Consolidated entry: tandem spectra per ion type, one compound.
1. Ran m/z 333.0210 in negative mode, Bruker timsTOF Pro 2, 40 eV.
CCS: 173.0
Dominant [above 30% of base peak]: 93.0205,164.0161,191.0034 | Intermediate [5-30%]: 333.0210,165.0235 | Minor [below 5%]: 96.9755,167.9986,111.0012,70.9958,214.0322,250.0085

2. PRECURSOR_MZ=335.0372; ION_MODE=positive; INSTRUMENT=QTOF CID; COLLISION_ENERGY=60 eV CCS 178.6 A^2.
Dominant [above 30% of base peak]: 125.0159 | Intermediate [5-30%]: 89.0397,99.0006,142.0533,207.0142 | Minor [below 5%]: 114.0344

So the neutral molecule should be 334.0283 from 333.0210 as [M-H]-; 334.0299 from 335.0372 as [M+H]+.
Question: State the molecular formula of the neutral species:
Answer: C14H11ClN4O2S
Question: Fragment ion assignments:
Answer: from the [M-H]- precursor, 191.0034 C7H3N4OS-; 165.0235 C6H5N4S-
Question: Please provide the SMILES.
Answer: O=C(Cc1csc(-c2nnc[nH]2)n1)OCc1ccc(Cl)cc1
